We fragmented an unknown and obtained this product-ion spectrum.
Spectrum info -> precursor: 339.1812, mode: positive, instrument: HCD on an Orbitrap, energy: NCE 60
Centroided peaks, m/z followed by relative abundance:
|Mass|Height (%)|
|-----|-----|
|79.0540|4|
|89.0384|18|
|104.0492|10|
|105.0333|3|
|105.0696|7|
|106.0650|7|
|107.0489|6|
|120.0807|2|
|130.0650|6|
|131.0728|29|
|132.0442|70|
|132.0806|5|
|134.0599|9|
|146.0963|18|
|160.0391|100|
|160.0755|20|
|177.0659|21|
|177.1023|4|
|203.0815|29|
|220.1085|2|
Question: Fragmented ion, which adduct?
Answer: [M+H]+
Question: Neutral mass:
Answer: 338.1743
Question: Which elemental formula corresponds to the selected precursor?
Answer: C19H23N4O2+
Question: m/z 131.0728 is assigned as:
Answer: C9H9N+
Question: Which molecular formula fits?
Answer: C19H22N4O2
Question: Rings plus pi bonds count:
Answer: 11
Question: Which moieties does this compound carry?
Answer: amide, aniline nitrogen, urea, benzene ring
Question: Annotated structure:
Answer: CN1CCN(C(=O)c2ccc(CNC(N)=O)cc2)Cc2ccccc21
